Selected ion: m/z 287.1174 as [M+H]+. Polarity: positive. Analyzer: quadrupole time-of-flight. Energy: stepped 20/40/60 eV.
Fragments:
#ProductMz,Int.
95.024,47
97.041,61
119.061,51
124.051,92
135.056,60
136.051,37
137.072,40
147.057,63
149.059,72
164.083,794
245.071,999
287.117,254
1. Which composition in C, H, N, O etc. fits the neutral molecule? C11H18N4O3S
2. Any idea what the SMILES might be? CC(C)Oc1nccnc1N1CCC(S(N)(=O)=O)C1
